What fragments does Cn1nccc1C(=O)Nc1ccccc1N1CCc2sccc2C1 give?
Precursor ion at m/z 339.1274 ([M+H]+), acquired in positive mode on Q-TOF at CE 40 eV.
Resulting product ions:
strong (>30%): 109.040
medium (5-30%): 95.060 211.099 229.109
weak (<5%): 119.061 147.056 199.098
Ion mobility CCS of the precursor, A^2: 176.5
